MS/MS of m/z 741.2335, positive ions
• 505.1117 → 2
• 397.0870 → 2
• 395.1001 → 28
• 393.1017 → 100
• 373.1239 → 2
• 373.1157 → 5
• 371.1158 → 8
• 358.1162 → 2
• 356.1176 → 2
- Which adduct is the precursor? [2M+H]+
- Computed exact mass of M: 370.1118
- Assigned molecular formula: C17H23ClN2O3S
- Instrument: Bruker timsTOF Pro 2
- Collision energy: 20 eV
- CCS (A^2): 251.6
